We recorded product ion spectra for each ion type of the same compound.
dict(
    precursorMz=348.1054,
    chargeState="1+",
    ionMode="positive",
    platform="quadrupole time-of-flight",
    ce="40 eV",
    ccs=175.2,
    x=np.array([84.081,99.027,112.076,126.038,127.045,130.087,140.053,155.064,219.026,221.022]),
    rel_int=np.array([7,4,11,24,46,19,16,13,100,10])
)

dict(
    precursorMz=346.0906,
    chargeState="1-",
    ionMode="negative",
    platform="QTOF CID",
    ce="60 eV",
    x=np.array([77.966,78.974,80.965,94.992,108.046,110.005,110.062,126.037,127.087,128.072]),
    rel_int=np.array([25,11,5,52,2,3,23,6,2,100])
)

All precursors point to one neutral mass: 347.0981 from 348.1054 as [M+H]+; 347.0979 from 346.0906 as [M-H]-.
Give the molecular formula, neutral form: C13H21N3O4S2. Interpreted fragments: from the [M+H]+ precursor, 219.026 C7H11N2O2S2+, 140.053 C7H10NS+, 130.087 C6H12NO2+, 127.045 C6H9NS+, 126.038 C6H8NS+. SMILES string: CCc1cnc(CCNS(=O)(=O)N2CCCC(C(=O)O)C2)s1.
